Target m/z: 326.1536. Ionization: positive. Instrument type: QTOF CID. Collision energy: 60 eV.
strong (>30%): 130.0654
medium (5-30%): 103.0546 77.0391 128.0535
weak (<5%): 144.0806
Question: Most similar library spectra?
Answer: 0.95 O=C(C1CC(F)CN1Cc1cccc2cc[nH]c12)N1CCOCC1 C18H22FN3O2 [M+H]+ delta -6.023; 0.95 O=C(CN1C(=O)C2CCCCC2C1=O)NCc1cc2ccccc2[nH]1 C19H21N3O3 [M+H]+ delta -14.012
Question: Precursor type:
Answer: [M+H]+
Question: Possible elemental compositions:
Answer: C15H23N3O3S (+1.0 ppm), C11H22F2N5O2P (-4.9 ppm), C11H23N3O8 (-6.7 ppm), C17H21F2NO3 (-8.1 ppm); 36 CHNOPSFCl formulas within 10 ppm
Question: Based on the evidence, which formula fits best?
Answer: C15H23N3O3S
Question: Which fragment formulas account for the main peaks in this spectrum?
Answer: 130.0654 C9H8N+, 77.0391 C6H5+
Question: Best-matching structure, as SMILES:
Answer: CC(C)N(C)S(=O)(=O)NC(CO)Cc1c[nH]c2ccccc12
